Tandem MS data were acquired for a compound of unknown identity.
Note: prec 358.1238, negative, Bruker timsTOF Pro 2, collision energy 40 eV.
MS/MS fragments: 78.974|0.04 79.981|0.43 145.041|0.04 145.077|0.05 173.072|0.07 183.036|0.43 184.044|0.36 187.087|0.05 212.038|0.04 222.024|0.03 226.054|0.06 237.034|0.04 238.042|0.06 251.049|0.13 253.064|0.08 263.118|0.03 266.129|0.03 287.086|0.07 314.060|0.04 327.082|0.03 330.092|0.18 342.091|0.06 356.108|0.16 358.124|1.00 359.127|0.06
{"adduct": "[M-H]-", "formula": "C18H21N3O3S", "smiles": "Cc1cc(S(N)(=O)=O)cc(C(=O)N2CCCC2c2cccnc2)c1C", "name": "3,4-dimethyl-5-[2-(pyridin-3-yl)pyrrolidine-1-carbonyl]benzene-1-sulfonamide"}
